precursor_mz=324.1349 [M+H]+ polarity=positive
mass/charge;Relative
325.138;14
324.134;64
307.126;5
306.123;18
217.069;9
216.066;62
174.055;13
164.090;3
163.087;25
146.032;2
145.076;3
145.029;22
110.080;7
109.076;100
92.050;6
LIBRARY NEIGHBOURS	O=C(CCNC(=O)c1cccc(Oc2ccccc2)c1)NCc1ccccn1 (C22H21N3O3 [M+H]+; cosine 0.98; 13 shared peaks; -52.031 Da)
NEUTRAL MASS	323.1270
FORMULA	C18H17N3O3
FRAGMENTS	306.123 C18H16N3O2+, 216.066 C12H10NO3+, 174.055 C10H8NO2+, 163.087 C9H11N2O+, 145.076 C9H9N2+, 145.029 C9H5O2+, 109.076 C6H9N2+, 92.050 C6H6N+
GROUPS	amide, benzene ring, pyridine, furan
SMILES	O=C(CCNC(=O)c1coc2ccccc12)NCc1ccccn1
INSTRUMENT	Bruker timsTOF Pro 2
COLLISION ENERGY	20 eV
CCS	173.2
